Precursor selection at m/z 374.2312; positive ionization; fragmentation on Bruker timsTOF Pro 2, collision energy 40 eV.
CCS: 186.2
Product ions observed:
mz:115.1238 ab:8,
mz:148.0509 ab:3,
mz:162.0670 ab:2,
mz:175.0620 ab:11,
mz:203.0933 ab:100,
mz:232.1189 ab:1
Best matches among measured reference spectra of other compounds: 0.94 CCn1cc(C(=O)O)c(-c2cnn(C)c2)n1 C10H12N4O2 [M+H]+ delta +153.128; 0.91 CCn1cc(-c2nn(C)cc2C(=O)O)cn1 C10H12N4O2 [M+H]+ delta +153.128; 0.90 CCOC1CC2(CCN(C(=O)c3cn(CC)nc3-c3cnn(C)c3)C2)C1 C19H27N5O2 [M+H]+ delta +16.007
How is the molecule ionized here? [M+H]+
Formula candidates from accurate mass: C20H30F3NO2 (+2.8 ppm), C18H27N7O2 (+3.5 ppm), C17H34F3NO2S (-6.2 ppm), C19H32FNO5 (-6.8 ppm); 37 CHNOPSFCl formulas within 10 ppm
Molecular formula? C18H27N7O2
Precursor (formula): C18H28N7O2+
Major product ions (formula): 203.0933 C10H11N4O+; 175.0620 C8H7N4O+; 115.1238 C6H15N2+
How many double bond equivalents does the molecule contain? 9
Library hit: 1'-ethyl-N-[2-(4-ethylpiperazin-1-yl)-2-oxoethyl]-1-methyl-1H,1'H-[3,4'-bipyrazole]-4-carboxamide
Please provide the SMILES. CCN1CCN(C(=O)CNC(=O)c2cn(C)nc2-c2cnn(CC)c2)CC1
